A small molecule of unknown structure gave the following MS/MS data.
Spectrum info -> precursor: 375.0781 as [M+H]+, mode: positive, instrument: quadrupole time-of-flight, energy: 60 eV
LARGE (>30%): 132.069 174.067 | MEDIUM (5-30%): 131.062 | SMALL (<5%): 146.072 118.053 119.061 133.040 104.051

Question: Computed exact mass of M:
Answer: 374.0701
Question: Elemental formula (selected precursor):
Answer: C18H17Cl2N4O+
Question: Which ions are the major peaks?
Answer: 132.069 C8H8N2+
Question: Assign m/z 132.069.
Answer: C8H8N2+
Question: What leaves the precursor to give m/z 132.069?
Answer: C10H9Cl2N2O
Question: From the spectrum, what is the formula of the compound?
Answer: C18H16Cl2N4O
Question: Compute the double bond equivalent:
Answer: 12
Question: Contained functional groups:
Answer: urea; benzene ring; pyridine; imidazole; aryl chloride
Question: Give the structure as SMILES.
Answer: O=C(NCc1ccn2ccnc2c1)N1CCc2cc(Cl)cc(Cl)c2C1
